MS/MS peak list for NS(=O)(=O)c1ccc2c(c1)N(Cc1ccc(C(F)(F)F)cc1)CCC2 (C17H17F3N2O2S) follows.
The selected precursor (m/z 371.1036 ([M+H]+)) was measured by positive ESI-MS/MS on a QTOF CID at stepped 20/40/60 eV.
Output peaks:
371.105:317 291.124:447 290.117:114 262.085:30 212.062:999 211.054:518 159.042:598 132.081:330 131.073:92 130.066:129 117.058:83 109.045:124
CCS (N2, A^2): 183.3
